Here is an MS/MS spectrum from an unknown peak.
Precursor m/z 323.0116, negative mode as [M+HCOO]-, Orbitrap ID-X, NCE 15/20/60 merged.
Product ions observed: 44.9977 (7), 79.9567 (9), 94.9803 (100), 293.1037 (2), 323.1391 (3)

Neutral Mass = 278.0130
Precursor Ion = C7H15O10S2-
Fragments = 94.9803 CH3O3S-, 79.9567 O3S-
Diagnostic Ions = 79.9567 = SO3 radical anion
Formula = C6H14O8S2
Rdbe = 0
Class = Organic acids and derivatives > Organic sulfonic acids and derivatives > Organosulfonic acids and derivatives
Groups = alcohol
Name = Treosulfan
Smiles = O=S(C)(=O)OCC(O)C(O)COS(C)(=O)=O
